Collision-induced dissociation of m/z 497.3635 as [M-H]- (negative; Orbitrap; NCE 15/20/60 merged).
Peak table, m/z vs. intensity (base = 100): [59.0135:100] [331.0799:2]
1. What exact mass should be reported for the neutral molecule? 498.3709
2. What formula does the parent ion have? C32H49O4-
3. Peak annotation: 59.0135 C2H3O2-
4. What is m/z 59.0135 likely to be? C2H3O2-
5. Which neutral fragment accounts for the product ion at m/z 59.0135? C30H46O2
6. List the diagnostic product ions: 59.0135 = acetate or sugar cross-ring ion
7. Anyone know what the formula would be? C32H50O4
8. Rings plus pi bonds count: 8
9. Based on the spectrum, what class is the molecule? Prenol lipids / Triterpenoids
10. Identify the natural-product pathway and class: Terpenoids / Triterpenoids / Oleanane triterpenoids
11. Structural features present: carboxylic acid, ester
12. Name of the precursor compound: alpha-Boswellic acid acetate
13. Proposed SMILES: CC(=O)OC1CCC2(C)C(CCC3(C)C2CC=C2C4CC(C)(C)CCC4(C)CCC23C)C1(C)C(=O)O
